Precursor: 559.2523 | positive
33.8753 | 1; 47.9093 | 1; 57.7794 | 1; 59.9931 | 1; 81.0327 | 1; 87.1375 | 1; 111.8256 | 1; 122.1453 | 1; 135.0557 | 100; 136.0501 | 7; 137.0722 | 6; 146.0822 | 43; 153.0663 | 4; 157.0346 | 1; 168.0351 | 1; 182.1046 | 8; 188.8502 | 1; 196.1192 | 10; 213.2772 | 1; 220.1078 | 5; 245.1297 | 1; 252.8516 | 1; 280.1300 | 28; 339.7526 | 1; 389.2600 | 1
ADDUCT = [2M+H]+
FORMULA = C13H17N3O4
PRECURSOR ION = C26H35N6O8+
FRAGMENTS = 280.1300 C13H18N3O4+; 220.1078 C11H14N3O2+; 146.0822 C6H12NO3+; 137.0722 C7H9N2O+; 136.0501 C6H6N3O+; 135.0557 C7H7N2O+
SMILES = Cc1ncc(C(=O)N2CCOCC2CC(=O)O)c(C)n1
INSTRUMENT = Bruker timsTOF Pro 2
COLLISION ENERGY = 60 eV
CCS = 220.8
